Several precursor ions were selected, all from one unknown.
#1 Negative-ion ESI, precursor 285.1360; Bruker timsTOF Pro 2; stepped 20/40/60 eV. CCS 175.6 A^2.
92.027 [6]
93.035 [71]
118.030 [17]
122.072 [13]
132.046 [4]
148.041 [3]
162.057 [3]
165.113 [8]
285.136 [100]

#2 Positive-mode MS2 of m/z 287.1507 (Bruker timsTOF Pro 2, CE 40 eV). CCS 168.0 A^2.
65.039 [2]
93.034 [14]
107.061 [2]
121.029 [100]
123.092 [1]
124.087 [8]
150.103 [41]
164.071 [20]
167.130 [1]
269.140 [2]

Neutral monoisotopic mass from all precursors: 286.1433 from 285.1360 as [M-H]-; 286.1434 from 287.1507 as [M+H]+.
Formula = C15H18N4O2
Fragments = from the [M-H]- precursor, 165.113 C8H13N4-, 132.046 C8H6NO-, 122.072 C6H8N3-, 118.030 C7H4NO-, 93.035 C6H5O-
Smiles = Cc1cc(C)nc(NCCNC(=O)c2ccc(O)cc2)n1
